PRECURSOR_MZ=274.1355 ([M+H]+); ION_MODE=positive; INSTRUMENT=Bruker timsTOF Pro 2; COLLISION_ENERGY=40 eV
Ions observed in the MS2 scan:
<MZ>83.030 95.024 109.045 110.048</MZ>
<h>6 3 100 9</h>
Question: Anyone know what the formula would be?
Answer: C15H16FN3O
Question: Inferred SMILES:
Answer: O=C(c1cc[nH]n1)N(Cc1ccccc1F)C1CCC1
